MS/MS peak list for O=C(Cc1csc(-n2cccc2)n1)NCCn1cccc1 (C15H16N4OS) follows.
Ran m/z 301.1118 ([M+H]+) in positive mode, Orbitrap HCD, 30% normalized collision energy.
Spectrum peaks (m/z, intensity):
MAJOR (above 30% of base peak): 283.101 [C15H15N4S+] / 234.069 [C11H12N3OS+] / 163.032 [C8H7N2S+]
MODERATE (5-30%): 191.027 [C9H7N2OS+] / 137.071 [C7H9N2O+] / 216.059 [C11H10N3S+] / 111.091 [C6H11N2+] / 158.084
MINOR (below 5%): 94.065 [C6H8N+] / 94.029 / 190.043 [C9H8N3S+] / 62.018 / 167.027 [C7H7N2OS+] / 68.049 [C4H6N+]
